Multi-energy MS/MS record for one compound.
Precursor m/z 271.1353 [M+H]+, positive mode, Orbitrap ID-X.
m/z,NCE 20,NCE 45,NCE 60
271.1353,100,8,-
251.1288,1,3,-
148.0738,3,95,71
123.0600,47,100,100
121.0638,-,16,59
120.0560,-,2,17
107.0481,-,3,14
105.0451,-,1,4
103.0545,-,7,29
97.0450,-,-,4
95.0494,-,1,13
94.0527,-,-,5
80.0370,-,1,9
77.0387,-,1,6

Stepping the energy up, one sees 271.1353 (C15H16FN4+) lose its lead to 123.0600 (C8H8F+).
- Assign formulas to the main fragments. 148.0738 C7H8N4+, 123.0600 C8H8F+, 120.0560 C6H6N3+, 103.0545 C8H7+
- Deduce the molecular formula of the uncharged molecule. C15H15FN4
- What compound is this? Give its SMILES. Cc1ccc(F)c(CNc2cnc3n[nH]c(C)c3c2)c1
